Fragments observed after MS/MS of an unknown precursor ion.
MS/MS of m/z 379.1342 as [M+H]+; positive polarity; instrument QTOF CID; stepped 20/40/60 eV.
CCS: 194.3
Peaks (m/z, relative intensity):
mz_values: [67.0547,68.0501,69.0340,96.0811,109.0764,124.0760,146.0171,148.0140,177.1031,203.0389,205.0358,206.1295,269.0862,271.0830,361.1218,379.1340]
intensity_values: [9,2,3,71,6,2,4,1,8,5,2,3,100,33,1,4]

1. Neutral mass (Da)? 378.1259
2. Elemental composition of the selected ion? C18H21ClFN4O2+
3. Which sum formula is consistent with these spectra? C18H20ClFN4O2
4. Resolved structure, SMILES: O=C(CNC1(c2noc(C3CC3)n2)CCCC1)Nc1ccc(F)cc1Cl
